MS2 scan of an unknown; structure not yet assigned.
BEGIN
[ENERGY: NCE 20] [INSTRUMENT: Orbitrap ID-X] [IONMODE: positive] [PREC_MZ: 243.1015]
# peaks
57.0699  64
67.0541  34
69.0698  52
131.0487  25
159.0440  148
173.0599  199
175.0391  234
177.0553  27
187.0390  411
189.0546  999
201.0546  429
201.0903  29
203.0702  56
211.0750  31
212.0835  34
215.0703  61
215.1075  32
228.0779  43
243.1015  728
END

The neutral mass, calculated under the [M+H-2H2O]+ assumption, is 243.1015 + 35.0139 = 278.1154 Da.
Filtering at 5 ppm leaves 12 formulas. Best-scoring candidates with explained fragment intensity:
C15H18O5 -0.3 ppm, 96%
C13H20F2O2S +0.5 ppm, 82%
C8H18N6O3S -2.7 ppm, 40%
C10H19ClN4O3 +2.8 ppm, 21%
C9H19N4O4P +3.5 ppm, 19%
The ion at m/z 173.0599 discriminates the candidates: C15H18O5 gives C11H9O2+, while C13H20F2O2S offers no subformula.
Most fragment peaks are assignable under C15H18O5, so it is kept (-0.3 ppm, RDBE 7).
With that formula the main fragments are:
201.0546 C12H9O3+, loss of C3H6
189.0546 C11H9O3+, loss of C4H6
187.0390 C11H7O3+, loss of C4H8
175.0391 C10H7O3+, loss of C5H8
173.0599 C11H9O2+, loss of C4H6O
159.0440 C10H7O2+, loss of C5H8O
57.0699 C4H9+, loss of C11H6O3; butyl cation
Putative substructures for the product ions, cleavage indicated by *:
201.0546 *C(*)Cc1c(OC)ccc2ccc(=O)oc12
189.0546 *Cc1c(OC)ccc2ccc(=O)oc12
187.0390 *Cc1c(OC)ccc2ccc(=O)oc12
175.0391 *c1c(OC)ccc2ccc(=O)oc12
Biosynthetic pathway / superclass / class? Shikimates and Phenylpropanoids; Coumarins
Q: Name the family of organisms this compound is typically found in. Rutaceae
On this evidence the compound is Meranzin (C15H18O5), SMILES O(C)c1ccc2ccc(=O)oc2c1CC(O)C(C)(C)O.
